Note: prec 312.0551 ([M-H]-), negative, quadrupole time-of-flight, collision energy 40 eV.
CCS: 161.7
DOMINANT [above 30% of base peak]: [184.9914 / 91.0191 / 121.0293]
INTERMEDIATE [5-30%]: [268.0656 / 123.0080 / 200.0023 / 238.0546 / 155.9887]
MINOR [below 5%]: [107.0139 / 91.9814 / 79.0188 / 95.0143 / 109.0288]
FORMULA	C13H15NO6S
SMILES	CC1CN(S(=O)(=O)c2cccc3c2OCO3)CC1C(=O)O
